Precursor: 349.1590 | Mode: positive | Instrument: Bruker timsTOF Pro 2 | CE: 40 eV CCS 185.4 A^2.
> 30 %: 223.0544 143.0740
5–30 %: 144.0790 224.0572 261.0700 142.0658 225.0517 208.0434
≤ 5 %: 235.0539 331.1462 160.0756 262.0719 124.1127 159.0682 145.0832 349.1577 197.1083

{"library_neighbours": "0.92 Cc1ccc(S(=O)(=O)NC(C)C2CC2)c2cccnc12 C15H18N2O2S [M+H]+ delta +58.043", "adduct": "[M+H]+", "formula": "C18H24N2O3S", "precursor_ion": "C18H25N2O3S+", "fragments": "261.0700 C13H13N2O2S+, 143.0740 C10H9N+, 142.0658 C10H8N+", "groups": "alcohol; sulfonamide; benzene ring; pyridine", "smiles": "Cc1ccc(S(=O)(=O)NCC2(C(O)C(C)C)CC2)c2cccnc12"}
